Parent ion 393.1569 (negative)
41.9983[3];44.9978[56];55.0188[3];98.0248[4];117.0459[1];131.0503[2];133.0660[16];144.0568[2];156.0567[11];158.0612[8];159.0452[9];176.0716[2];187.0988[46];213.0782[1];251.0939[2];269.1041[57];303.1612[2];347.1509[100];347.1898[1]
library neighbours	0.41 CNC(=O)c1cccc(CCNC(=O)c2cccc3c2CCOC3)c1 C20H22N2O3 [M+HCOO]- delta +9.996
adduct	[M+HCOO]-
neutral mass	348.1586
formula	C20H20N4O2
neutral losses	CH2O2 (formic acid from the adduct) to 347.1509
diagnostic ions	41.9983 = cyanate
groups	amide; ketone; benzene ring; pyridine; pyrazole
smiles	Cn1cc(-c2ncccc2CNC(=O)CCC(=O)c2ccccc2)cn1
instrument	Orbitrap ID-X, MSn scans merged into one pseudo-MS2
collision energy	merged NCE 15/20/40/60
